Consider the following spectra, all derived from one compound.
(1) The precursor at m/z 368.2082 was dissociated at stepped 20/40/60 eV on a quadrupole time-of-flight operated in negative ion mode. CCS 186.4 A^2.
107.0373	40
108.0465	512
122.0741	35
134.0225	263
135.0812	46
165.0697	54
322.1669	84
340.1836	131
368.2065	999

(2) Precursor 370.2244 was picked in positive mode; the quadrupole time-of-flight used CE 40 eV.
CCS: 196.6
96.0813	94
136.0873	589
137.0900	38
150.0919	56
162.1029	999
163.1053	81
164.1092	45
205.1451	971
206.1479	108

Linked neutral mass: 369.2155 from 368.2082 as [M-H]-; 369.2171 from 370.2244 as [M+H]+
From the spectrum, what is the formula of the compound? C20H27N5O2. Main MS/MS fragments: from the [M+H]+ precursor, 205.1451 C11H17N4+; 162.1029 C9H12N3+; 150.0919 C9H12NO+; 136.0873 C7H10N3+; 96.0813 C6H10N+. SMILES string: CCOc1ccccc1NC(=O)CN1CCCC(c2nncn2C2CC2)C1.
